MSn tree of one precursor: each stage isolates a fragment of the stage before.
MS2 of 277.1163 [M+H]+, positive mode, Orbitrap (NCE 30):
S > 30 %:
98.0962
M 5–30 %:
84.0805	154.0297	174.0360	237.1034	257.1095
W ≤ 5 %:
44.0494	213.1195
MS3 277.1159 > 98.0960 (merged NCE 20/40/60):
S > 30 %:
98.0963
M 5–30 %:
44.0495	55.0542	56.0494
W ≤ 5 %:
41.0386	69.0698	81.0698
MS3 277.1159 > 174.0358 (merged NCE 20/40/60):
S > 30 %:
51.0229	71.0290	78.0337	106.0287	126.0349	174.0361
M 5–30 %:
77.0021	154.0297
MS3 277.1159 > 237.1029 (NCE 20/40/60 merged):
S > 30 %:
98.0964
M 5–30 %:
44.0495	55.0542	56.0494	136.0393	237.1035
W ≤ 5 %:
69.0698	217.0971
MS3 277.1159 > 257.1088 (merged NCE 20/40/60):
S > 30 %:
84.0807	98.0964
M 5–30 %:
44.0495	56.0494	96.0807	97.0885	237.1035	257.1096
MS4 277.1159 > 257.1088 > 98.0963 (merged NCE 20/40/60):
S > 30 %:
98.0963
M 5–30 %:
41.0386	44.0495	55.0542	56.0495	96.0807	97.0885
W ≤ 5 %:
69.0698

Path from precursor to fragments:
C12H16F3N2O2+ -(C6H4F3NO2)-> C6H12N+
C12H16F3N2O2+ -(C5H10FN)-> C7H6F2NO2+
C12H16F3N2O2+ -(F2H2)-> C12H14FN2O2+
C12H16F3N2O2+ -(FH)-> C12H15F2N2O2+ -(C6H3F2NO2)-> C6H12N+
{"formula": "C12H15F3N2O2", "smiles": "O=C(O)c1cn(CC2CCCCN2)cc1C(F)(F)F"}
